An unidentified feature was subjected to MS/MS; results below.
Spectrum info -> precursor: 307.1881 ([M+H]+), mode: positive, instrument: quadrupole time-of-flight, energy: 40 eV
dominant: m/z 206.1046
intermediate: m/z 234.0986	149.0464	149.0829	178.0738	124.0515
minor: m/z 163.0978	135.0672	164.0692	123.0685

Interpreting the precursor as [M+H]+ gives M = 307.1881 - 1.0073, i.e. 306.1808 Da.
10 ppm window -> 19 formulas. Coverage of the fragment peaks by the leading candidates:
C14H22N6O2 +1.3 ppm, 100%
C11H23FN6O3 -2.4 ppm, 85%
C14H30N2OS2 +2.8 ppm, 86%
C9H23ClN10 +4.1 ppm, 90%
Record: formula C14H22N6O2; mass accuracy +1.3 ppm; RDBE 7; chosen by fragment support.
Interpretation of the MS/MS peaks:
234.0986 C10H12N5O2+, loss of C4H11N
206.1046 C9H12N5O+, loss of C5H11NO
178.0738 C7H8N5O+, loss of C7H15NO
149.0464 C6H5N4O+, loss of C8H18N2O
Substructures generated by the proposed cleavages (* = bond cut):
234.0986 *C(=O)CN(CC)c1nc2c(cnn2C)c(=O)[nH]1
206.1046 *CN(CC)c1nc2c(cnn2C)c(=O)[nH]1
149.0464 *c1nc2c(cnn2C)c(=O)[nH]1
The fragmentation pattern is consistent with CCN(CC(=O)NC(C)(C)C)c1nc2c(cnn2C)c(=O)[nH]1, formula C14H22N6O2.
